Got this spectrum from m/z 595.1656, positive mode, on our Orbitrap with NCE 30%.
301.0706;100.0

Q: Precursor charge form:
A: [M+H]+
Q: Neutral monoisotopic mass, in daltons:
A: 594.1585
Q: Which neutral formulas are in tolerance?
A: C27H30O15 (-0.2 ppm), C23H25F6N6O4P (+0.7 ppm), C28H30F3N2O5PS (+3.0 ppm), C18H31N10O7PS2 (+4.5 ppm); 452 CHNOPSFCl formulas within 5 ppm
Q: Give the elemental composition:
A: C27H30O15
Q: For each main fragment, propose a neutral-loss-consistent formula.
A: 301.0706 C16H13O6+
Q: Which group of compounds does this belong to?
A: Phenylpropanoids and polyketides / Flavonoids
Q: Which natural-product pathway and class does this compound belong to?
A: Shikimates and Phenylpropanoids / Flavonoids / Flavones
Q: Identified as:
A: 3'-Methoxyapiin
Q: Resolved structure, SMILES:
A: COc1cc(-c2cc(=O)c3c(O)cc(OC4OC(CO)C(O)C(O)C4OC4OCC(O)(CO)C4O)cc3o2)ccc1O
Q: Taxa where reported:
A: Apium graveolens
